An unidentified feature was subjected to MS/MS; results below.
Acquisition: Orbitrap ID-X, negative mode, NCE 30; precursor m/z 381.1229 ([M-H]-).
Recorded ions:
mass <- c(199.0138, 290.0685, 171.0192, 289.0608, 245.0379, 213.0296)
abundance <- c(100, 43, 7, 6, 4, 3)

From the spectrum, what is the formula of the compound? C24H18N2O3. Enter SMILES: N#Cc1c[nH]c2cc(OCc3ccccc3)c(OCc3ccccc3)cc2c1=O.
